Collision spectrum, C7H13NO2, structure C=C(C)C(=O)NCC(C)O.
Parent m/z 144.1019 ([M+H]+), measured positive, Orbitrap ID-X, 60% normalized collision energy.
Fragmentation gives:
ABUNDANT (> 30 %):
41.039 [C3H5+]
LESS ABUNDANT (5–30 %):
58.065 [C3H8N+],69.033 [C4H5O+]
LOW ABUNDANCE (≤ 5 %):
42.034 [C2H4N+],43.042 [C2H5N+]
